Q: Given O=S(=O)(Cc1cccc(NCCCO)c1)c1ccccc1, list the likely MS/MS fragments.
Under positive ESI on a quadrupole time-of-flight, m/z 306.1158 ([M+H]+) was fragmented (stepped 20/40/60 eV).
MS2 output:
above 30% of base peak: m/z 120.0811,164.1075
5-30%: m/z 90.0469,91.0546,106.0654,118.0655,119.0733,131.0737,133.0892,146.0967,306.1165
below 5%: m/z 132.0803
